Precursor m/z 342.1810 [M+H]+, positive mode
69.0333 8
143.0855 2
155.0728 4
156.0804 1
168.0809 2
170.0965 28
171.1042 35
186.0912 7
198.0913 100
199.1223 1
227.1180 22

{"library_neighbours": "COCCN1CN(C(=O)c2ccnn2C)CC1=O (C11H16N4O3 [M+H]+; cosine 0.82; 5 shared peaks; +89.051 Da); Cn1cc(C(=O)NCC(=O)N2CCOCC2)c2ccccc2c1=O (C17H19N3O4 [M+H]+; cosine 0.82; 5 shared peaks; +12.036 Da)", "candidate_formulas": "C19H23N3O3 (-0.6 ppm), C14H26F3N3OS (-3.4 ppm), C16H24FN3O4 (-4.0 ppm); 19 CHNOPSFCl formulas within 5 ppm", "formula": "C19H23N3O3", "fragments": "227.1180 C14H15N2O+; 198.0913 C13H12NO+; 171.1042 C12H13N+; 170.0965 C12H12N+; 69.0333 C4H5O+", "smiles": "CCc1nc2ccccc2c(C(=O)NCC(=O)N2CCOCC2)c1C", "instrument": "Orbitrap ID-X", "collision_energy": "NCE 60%"}
